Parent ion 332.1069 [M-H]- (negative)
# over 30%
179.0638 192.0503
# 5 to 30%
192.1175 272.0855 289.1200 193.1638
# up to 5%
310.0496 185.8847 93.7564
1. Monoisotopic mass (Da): 333.1132
2. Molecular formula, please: C18H20ClNO3
3. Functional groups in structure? carboxylic acid, tertiary amine, benzene ring, pyrrolidine, furan, aryl chloride
4. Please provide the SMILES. CC1(C)C(c2ccc(Cl)cc2)CCN1Cc1ccoc1C(=O)O
5. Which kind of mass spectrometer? Bruker timsTOF Pro 2
6. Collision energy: 40 eV
7. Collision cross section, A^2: 208.1
